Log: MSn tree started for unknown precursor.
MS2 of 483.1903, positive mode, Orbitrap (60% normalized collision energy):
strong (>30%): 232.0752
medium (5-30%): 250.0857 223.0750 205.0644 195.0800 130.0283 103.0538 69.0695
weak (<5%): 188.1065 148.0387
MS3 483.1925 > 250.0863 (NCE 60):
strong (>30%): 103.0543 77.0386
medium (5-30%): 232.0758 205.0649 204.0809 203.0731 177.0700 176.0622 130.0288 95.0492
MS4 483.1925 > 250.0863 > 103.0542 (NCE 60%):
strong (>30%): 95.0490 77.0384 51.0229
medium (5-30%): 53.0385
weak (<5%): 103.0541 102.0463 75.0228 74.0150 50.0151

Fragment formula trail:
C29H27N2O5+ -(C13H15NO3)-> C16H12NO2+ -(C8H5NO2)-> C8H7+
Adduct: [M+H]+
Formula: C29H26N2O5
Smiles: CC1(C)CN(c2ccccc2)C(=O)C1OC(=O)C(Cc1ccccc1)N1C(=O)c2ccccc2C1=O
